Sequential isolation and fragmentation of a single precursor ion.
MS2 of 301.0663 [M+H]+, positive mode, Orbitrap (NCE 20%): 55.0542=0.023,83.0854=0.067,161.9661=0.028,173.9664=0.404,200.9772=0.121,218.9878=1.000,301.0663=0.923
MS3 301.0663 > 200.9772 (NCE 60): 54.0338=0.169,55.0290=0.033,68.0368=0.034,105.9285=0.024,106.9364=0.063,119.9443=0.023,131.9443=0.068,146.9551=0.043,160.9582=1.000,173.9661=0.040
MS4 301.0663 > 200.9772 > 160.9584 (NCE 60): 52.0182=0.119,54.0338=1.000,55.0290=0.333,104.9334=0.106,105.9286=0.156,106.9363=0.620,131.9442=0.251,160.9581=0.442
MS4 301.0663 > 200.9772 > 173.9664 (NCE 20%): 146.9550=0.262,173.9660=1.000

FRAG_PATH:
C11H18BrN4O+ -(C6H12O)-> C5H6BrN4+ -(C2H2N)-> C3H4BrN3+
C11H18BrN4O+ -(C6H12O)-> C5H6BrN4+ -(CHN)-> C4H5BrN3+
Best-fit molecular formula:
C11H17BrN4O
Please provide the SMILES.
Nc1nn(CC(=O)NC2CCCCC2)cc1Br
